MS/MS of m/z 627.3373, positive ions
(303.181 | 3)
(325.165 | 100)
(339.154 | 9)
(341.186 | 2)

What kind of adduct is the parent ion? [2M+Na]+. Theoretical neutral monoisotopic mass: 302.1743. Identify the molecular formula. C16H22N4O2. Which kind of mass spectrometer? Bruker timsTOF Pro 2. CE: stepped 20/40/60 eV. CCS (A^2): 250.8.
